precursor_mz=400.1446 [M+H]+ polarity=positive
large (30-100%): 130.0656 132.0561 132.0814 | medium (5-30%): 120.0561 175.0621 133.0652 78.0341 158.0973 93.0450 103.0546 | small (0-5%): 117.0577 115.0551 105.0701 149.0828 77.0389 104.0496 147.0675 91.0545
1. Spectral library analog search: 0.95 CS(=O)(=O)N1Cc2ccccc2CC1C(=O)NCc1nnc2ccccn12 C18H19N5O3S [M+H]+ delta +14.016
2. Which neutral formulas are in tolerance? C19H21N5O3S (+2.0 ppm), C15H20F2N7O2P (-2.7 ppm), C13H23F2N5O5S (-3.7 ppm), C12H22FN5O9 (-7.1 ppm); 132 CHNOPSFCl formulas within 10 ppm
3. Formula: C19H21N5O3S
4. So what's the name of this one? 2-(ethanesulfonyl)-N-({[1,2,4]triazolo[4,3-a]pyridin-3-yl}methyl)-1,2,3,4-tetrahydroisoquinoline-3-carboxamide
5. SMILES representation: CCS(=O)(=O)N1Cc2ccccc2CC1C(=O)NCc1nnc2ccccn12
6. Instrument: Bruker timsTOF Pro 2
7. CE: 60 eV
8. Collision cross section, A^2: 186.9
